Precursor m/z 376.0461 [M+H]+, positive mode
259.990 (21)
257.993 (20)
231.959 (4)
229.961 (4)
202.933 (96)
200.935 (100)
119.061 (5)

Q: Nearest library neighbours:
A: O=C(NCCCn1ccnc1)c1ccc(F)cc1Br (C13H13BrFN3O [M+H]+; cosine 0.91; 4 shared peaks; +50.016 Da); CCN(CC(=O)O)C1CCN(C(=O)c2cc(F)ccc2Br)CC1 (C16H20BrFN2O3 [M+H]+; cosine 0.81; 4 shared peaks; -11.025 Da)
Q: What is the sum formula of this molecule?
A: C17H15BrFN3O
Q: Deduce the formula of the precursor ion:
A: C17H16BrFN3O+
Q: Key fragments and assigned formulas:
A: 257.993 C10H10BrFNO+; 229.961 C8H6BrFNO+; 200.935 C7H3BrFO+; 119.061 C7H7N2+
Q: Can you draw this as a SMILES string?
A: O=C(NCCCn1cnc2ccccc21)c1cc(F)ccc1Br
Q: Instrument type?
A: Bruker timsTOF Pro 2
Q: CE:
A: 40 eV
Q: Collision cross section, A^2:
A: 177.3
